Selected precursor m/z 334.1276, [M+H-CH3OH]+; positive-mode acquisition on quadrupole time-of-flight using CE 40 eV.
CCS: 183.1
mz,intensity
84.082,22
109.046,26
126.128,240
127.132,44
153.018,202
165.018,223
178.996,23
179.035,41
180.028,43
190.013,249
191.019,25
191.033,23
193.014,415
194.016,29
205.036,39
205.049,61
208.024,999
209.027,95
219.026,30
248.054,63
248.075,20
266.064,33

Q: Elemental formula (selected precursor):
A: C18H21FNO2S+
Q: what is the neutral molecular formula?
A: C19H24FNO3S
Q: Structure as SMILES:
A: COCc1c(C(=O)N(CC2CCC2)C(C)CO)sc2cccc(F)c12
